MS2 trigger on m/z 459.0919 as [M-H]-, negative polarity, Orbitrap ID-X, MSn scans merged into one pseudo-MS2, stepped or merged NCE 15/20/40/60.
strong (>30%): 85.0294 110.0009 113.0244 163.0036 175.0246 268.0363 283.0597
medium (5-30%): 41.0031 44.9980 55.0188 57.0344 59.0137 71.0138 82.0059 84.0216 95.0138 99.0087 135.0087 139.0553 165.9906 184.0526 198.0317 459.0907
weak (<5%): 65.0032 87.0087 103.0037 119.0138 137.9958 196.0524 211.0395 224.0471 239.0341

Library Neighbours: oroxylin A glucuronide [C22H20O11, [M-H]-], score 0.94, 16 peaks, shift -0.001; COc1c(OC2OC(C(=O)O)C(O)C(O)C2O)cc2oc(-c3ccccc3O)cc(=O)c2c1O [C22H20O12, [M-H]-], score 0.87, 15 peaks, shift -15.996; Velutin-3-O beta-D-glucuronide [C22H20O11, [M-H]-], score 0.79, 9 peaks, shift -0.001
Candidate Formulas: C19H12N10O5 (-0.1 ppm), C17H20F4O10 (-0.2 ppm), C25H18FN2O4P (+0.8 ppm), C20H16N10S2 (-2.0 ppm), C22H20O11 (-3.0 ppm); 198 CHNOPSFCl formulas within 5 ppm
Formula: C22H20O11
Diagnostic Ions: 175.0246 = glucuronate minus water; 113.0244 = hexuronic-acid or hexose ring fragment; 59.0137 = acetate or sugar cross-ring ion
Smiles: COc1c(OC2OC(C(=O)O)C(O)C(O)C2O)cc(O)c2c(=O)cc(-c3ccccc3)oc12
Name: Wogonoside
Main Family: Lamiaceae
